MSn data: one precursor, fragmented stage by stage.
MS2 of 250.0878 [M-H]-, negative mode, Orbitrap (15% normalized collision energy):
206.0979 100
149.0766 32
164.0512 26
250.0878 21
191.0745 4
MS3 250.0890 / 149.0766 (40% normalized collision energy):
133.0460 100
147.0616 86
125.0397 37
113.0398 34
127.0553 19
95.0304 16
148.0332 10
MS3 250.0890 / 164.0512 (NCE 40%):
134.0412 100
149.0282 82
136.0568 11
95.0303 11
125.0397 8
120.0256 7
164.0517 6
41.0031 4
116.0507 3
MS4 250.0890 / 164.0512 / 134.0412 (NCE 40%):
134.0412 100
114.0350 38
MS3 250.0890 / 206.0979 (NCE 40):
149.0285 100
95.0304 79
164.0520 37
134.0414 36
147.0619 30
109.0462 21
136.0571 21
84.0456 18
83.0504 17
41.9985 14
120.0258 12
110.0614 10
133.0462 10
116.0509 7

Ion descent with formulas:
C13H13FNO3-, minus C4H6O2 gives C9H7FNO-, minus CH2O gives C8H5FN-
C13H13FNO3-, minus CO2 gives C12H13FNO-
What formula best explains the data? C13H14FNO3. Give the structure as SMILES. CN(Cc1ccc(F)cc1)C(=O)C1(C(=O)O)CC1.
